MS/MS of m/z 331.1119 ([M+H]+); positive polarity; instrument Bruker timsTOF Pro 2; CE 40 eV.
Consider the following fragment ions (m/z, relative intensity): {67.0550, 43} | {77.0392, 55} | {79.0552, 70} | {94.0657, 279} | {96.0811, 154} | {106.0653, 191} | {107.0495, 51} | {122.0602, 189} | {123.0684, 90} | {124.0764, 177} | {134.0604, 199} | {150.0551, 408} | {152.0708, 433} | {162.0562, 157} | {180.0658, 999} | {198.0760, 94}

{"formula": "C17H18N2O3S", "smiles": "O=C(c1coc(C2CCOCC2)n1)N1CCSc2ccccc21", "name": "4-[2-(oxan-4-yl)-1,3-oxazole-4-carbonyl]-3,4-dihydro-2H-1,4-benzothiazine"}
